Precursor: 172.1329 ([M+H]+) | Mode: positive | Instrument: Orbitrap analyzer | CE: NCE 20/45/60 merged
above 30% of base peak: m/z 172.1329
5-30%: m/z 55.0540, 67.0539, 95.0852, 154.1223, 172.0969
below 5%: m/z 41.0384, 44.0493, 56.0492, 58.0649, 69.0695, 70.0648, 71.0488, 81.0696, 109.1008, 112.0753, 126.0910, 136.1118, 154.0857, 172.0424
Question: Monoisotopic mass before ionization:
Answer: 171.1259
Question: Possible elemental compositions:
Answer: C9H17NO2 (-1.8 ppm)
Question: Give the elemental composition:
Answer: C9H17NO2
Question: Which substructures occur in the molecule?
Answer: carboxylic acid, secondary amine, piperidine
Question: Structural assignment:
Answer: CC1CNCCC1CCC(=O)O
